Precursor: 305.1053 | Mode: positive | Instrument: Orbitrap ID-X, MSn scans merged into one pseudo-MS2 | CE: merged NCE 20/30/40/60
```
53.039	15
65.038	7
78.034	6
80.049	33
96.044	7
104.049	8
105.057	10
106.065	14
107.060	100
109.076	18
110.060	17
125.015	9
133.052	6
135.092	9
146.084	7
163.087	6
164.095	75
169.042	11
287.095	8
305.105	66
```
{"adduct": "[M+H]+", "neutral_mass": "304.0979", "formula": "C16H17ClN2O2", "fragments": "164.095 C9H12N2O+, 107.060 C6H7N2+, 80.049 C5H6N+", "smiles": "Cc1cc(Cl)ccc1OC(C)C(=O)NCc1ccccn1"}
